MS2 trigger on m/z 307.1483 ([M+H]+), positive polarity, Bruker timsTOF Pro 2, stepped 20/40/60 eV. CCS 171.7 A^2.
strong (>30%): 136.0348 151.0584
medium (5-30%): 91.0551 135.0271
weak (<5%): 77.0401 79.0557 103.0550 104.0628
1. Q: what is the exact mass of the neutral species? 306.1402
2. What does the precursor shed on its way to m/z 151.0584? C7H12N2O2
3. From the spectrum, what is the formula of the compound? C16H22N2O2S
4. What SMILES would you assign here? OCC1C=CC(NC(=O)NC(C)c2ccccc2SC)C1
